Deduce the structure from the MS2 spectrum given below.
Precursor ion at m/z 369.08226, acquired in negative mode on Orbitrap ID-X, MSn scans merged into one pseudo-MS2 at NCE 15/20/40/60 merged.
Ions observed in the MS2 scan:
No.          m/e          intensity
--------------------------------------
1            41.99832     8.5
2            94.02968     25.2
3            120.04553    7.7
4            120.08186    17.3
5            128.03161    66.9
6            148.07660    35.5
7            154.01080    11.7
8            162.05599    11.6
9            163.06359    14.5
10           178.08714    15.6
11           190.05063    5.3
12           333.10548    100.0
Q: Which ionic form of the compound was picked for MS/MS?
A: [M+Cl]-
Q: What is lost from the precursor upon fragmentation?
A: ClH (hydrogen chloride) to 333.10548
Q: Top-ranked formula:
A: C17H16F2N2O3
Q: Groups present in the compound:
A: amide, methoxy, benzene ring, pyridine, aryl fluoride
Q: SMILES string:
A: COc1cc(=O)n2c(c1C(=O)Nc1cc(F)cc(F)c1)CCCC2
